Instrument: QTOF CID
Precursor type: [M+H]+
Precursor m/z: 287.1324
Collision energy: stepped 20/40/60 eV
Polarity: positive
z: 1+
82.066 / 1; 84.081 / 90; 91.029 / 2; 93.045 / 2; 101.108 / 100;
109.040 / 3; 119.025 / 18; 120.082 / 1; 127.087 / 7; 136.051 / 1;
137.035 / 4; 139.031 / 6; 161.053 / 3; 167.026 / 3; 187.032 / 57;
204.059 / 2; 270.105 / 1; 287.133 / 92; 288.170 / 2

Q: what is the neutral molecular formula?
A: C12H16F2N4O2
Q: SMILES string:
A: O=C(Nc1ccc(OC(F)F)nc1)NC1CCNCC1
